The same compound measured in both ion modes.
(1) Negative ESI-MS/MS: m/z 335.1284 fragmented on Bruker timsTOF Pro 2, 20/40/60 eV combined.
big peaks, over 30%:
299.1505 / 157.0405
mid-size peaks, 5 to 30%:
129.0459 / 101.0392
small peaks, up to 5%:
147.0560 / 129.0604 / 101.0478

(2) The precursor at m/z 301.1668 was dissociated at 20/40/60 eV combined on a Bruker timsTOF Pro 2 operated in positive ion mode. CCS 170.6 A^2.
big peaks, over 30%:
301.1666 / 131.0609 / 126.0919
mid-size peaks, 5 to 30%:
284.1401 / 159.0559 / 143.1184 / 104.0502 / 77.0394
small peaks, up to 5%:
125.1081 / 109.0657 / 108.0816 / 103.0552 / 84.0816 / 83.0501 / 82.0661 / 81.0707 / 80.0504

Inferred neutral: 300.1590 from 335.1284 as [M+Cl]-; 300.1595 from 301.1668 as [M+H]+
Deduce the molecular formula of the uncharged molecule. C16H20N4O2
Which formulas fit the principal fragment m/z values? from the [M+H]+ precursor, 159.0559 C9H7N2O+, 143.1184 C7H15N2O+, 131.0609 C8H7N2+, 126.0919 C7H12NO+, 104.0502 C7H6N+
Deduced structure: NC(=O)CC1CCCN(C(=O)Cc2n[nH]c3ccccc23)C1
